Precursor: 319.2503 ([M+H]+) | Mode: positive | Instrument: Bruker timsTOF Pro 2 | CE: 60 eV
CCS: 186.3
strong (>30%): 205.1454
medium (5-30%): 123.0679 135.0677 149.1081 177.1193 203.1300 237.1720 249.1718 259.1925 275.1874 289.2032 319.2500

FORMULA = C18H30N4O
PRECURSOR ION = C18H31N4O+
FRAGMENTS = 249.1718 C13H21N4O+, 205.1454 C11H17N4+, 135.0677 C6H7N4+
SMILES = CCCC1(O)CCN(c2cc(N3CCCC(C)C3)ncn2)CC1
NAME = 1-[6-(3-methylpiperidin-1-yl)pyrimidin-4-yl]-4-propylpiperidin-4-ol
